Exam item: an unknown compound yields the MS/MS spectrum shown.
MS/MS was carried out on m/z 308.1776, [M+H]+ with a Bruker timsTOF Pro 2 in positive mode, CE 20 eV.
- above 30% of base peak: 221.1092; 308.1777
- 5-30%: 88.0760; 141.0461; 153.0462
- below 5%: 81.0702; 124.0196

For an [M+H]+ ion, the uncharged species has mass 308.1776 - 1.0073 = 307.1703 Da.
We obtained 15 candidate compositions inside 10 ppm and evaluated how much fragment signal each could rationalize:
C18H26ClNO +0.1 ppm, 98%
C16H22FN3O2 +2.3 ppm, 100%
C19H21N3O +6.1 ppm, 100%
Coverage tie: C16H22FN3O2 and C19H21N3O. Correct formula C16H22FN3O2, mass error +2.3 ppm, RDBE 7.
The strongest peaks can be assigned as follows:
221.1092 C12H14FN2O+, loss of morpholine (C4H9NO)
153.0462 C7H6FN2O+, loss of C9H17NO
141.0461 C6H6FN2O+, loss of C10H17NO
88.0760 C4H10NO+, loss of C12H13FN2O
81.0702 C6H9+, loss of C10H14FN3O2
So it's O=C(NCC1(N2CCOCC2)CCCC1)c1ccncc1F, which fits C16H22FN3O2.
